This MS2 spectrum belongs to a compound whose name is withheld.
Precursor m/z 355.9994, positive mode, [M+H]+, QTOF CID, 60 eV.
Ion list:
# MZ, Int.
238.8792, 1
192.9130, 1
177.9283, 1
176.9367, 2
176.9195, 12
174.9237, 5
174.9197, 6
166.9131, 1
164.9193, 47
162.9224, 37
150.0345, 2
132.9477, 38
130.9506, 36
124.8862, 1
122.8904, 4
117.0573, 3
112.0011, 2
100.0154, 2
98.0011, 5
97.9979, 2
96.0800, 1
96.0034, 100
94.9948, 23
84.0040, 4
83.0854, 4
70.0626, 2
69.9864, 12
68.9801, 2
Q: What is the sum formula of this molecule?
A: C11H18BrNO3S2
Q: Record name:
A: 5-bromo-N-[(2S)-1-hydroxy-3,3-dimethylbutan-2-yl]-4-methylthiophene-2-sulfonamide
Q: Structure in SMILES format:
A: Cc1cc(S(=O)(=O)NC(CO)C(C)(C)C)sc1Br
